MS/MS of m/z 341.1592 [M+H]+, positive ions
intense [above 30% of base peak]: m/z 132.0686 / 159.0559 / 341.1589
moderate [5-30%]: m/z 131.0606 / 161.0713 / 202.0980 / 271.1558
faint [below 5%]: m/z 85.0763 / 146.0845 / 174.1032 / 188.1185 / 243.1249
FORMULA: C16H19F3N4O
FRAGMENTS: 271.1558 C15H19N4O+, 159.0559 C9H7N2O+, 132.0686 C8H8N2+
GROUPS: amide, tertiary amine, benzene ring, piperazine, imidazole, trifluoromethyl
SMILES: C(F)(F)(F)C(C)N1CCN(C(=O)c2ccc3c(c2)ncn3C)CC1
INSTRUMENT: Bruker timsTOF Pro 2
COLLISION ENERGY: 40 eV
CCS: 186.3
